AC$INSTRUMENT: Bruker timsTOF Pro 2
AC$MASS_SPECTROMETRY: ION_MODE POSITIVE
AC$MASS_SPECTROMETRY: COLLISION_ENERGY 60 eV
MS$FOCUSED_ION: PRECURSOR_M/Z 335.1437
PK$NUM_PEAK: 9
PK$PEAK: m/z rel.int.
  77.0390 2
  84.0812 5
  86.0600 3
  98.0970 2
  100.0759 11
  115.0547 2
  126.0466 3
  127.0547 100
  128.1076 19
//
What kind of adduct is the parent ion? [M+H]+
Give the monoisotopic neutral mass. 334.1351
Parent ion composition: C17H23N2O3S+
Major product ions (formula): 128.1076 C7H14NO+, 127.0547 C10H7+, 100.0759 C5H10NO+, 84.0812 C5H10N+
Interpret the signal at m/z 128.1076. C7H14NO+
Product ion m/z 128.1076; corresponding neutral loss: C10H9NO2S
Diagnostic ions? 100.0759 = methylene-morpholinium, 77.0390 = phenyl
Determine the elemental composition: C17H22N2O3S
Ring/double-bond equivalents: 8
Substructure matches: tertiary amine; sulfonamide; benzene ring; morpholine
SMILES: CC(CN1CCOCC1)NS(=O)(=O)c1cccc2ccccc12
